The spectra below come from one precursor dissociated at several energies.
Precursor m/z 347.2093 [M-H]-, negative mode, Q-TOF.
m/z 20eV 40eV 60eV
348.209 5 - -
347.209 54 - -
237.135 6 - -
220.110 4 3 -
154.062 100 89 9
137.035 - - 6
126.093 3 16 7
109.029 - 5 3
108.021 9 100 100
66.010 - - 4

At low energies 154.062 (C6H8N3O2-) dominates the spectrum; 108.021 (C4H2N3O-) does so at high energies.
FRAGMENTS: 154.062 C6H8N3O2-; 126.093 C7H12NO-; 108.021 C4H2N3O-
FORMULA: C18H28N4O3
SMILES: CCOC(=O)c1c[nH]n(C2CCN(C(=O)CC3CCCC3)CC2)c1=N
